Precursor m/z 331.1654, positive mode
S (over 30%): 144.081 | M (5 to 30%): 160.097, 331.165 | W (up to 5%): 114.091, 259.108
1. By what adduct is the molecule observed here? [M+H]+
2. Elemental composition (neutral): C18H22N2O4
3. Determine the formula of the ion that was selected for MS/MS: C18H23N2O4+
4. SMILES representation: Cn1cc(CC(=O)N(CC(=O)O)C2CCOCC2)c2ccccc21
5. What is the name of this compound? 2-[2-(1-methyl-1H-indol-3-yl)-N-(oxan-4-yl)acetamido]acetic acid
6. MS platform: Bruker timsTOF Pro 2
7. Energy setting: 20 eV
8. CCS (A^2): 179.2
